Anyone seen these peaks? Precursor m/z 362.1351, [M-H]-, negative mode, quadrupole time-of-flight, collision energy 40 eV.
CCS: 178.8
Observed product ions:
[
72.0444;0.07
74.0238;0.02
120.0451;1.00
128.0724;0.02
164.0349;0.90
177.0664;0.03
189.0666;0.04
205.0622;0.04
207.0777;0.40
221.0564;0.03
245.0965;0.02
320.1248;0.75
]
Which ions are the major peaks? 320.1248 C15H18N3O5-, 207.0777 C10H11N2O3-, 164.0349 C8H6NO3-, 120.0451 C7H6NO-, 72.0444 C3H6NO-. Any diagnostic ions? 74.0238 = glycinate. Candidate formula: C17H21N3O6. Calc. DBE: 9. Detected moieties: carboxylic acid; amide; benzene ring; morpholine. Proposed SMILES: c1(C(N)=O)cccc(C(=O)N2CCOC(CN(CC(=O)O)C(C)=O)C2)c1. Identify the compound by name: 2-(N-{[4-(3-carbamoylbenzoyl)morpholin-2-yl]methyl}acetamido)acetic acid.
